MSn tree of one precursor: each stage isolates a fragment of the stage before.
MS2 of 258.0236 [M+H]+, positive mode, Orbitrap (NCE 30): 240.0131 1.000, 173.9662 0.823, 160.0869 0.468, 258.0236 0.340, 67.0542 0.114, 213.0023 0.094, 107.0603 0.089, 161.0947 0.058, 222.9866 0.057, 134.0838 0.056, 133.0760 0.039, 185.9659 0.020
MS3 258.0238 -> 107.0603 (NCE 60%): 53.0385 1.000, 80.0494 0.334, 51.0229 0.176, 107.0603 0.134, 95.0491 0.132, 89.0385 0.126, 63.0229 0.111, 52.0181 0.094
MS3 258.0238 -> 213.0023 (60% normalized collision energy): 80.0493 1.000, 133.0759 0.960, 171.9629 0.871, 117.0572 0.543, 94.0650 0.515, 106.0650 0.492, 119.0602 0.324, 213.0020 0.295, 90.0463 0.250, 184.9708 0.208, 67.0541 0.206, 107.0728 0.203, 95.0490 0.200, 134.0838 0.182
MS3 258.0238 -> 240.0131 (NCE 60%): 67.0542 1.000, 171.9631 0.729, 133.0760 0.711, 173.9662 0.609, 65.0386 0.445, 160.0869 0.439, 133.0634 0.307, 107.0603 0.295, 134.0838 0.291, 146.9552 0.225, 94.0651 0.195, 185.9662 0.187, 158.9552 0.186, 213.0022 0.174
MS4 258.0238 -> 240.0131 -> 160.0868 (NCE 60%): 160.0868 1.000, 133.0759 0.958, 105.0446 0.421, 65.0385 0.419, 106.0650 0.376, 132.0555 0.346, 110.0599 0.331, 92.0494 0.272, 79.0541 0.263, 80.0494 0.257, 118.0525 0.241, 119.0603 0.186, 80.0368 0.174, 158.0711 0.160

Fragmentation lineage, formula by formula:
C9H13BrN3O+ -(CH3NO)-> C8H10BrN2+
C9H13BrN3O+ -(H2O)-> C9H11BrN3+ -(BrH)-> C9H10N3+
Formula: C9H12BrN3O
Smiles: OC1(CNc2ncncc2Br)CCC1
